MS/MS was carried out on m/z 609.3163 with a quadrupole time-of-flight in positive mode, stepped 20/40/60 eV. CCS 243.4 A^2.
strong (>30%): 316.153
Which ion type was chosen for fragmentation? [2M+Na]+. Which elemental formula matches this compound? C16H23NO4. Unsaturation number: 6.
